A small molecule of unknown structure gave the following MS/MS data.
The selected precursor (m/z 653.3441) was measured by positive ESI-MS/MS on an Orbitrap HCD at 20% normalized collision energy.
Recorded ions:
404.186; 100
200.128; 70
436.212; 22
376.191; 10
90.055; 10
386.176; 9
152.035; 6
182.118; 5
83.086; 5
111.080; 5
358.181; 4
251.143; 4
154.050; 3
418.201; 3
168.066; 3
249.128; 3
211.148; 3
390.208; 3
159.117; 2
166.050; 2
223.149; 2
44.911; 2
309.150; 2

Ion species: [M+H]+
Monoisotopic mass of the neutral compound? 652.3360
Which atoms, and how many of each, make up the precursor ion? C36H49N2O9+
Single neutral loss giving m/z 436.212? C10H19NO4
Chemical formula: C36H48N2O9
Best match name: Hydroxymycotrienin A
Connectivity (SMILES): COC1C=CC=CC=CCC(OC(=O)C(C)NC(=O)C2CCCCC2)C(C)C(O)C(C)=CCCC2=C(O)C(=O)C=C(NC(=O)C1)C2=O
